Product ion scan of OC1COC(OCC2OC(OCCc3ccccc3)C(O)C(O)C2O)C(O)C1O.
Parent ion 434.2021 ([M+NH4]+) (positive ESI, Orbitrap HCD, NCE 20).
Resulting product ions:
85.0284:0.446 C4H5O2+|97.0284:0.178 C5H5O2+|115.0392:0.164 C5H7O3+|127.0390:0.307 C6H7O3+|133.0497:0.373 C5H9O4+|145.0497:1.000 C6H9O4+|163.0603:0.563 C6H11O5+|285.1339:0.179 C14H21O6+
